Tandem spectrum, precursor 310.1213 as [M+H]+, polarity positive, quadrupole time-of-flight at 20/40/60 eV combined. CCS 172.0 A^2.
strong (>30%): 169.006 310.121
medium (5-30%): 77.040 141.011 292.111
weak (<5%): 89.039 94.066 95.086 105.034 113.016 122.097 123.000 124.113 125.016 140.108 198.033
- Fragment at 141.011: C7H6ClO+
- Elemental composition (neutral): C16H20ClNO3
- Groups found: carboxylic acid; alcohol; tertiary amine; benzene ring; pyrrolidine; aryl chloride
- Structure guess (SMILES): C1CC(O)CC2CN(Cc3cc(C(=O)O)ccc3Cl)CC12
